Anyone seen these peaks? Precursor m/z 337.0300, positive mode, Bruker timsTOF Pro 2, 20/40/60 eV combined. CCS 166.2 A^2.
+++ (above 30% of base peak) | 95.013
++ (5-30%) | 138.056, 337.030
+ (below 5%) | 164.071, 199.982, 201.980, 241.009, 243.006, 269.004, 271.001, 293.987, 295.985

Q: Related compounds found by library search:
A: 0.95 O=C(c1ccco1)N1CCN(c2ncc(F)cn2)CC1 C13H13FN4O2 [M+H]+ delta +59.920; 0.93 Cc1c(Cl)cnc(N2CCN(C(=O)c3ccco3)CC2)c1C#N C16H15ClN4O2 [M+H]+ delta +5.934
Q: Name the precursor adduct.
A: [M+H]+
Q: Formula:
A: C13H13BrN4O2
Q: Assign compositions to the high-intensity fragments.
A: 138.056 C7H8NO2+, 95.013 C5H3O2+
Q: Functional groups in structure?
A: amide; piperazine; furan; pyrimidine; aryl bromide
Q: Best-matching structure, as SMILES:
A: O=C(c1ccco1)N1CCN(c2ncc(Br)cn2)CC1
Q: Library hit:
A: 5-bromo-2-[4-(furan-2-carbonyl)piperazin-1-yl]pyrimidine
